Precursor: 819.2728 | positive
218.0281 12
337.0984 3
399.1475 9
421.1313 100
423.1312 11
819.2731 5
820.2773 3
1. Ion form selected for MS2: [2M+Na]+
2. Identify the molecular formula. C20H22N4O3S
3. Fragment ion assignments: 337.0984 C17H18N2NaO2S+
4. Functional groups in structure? amide; benzene ring; thiazole
5. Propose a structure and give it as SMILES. Cc1nc(C2(NC(=O)c3ccc(OCc4cscn4)cc3)CCCCC2)no1
6. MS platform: Bruker timsTOF Pro 2
7. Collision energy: stepped 20/40/60 eV
8. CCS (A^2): 288.9
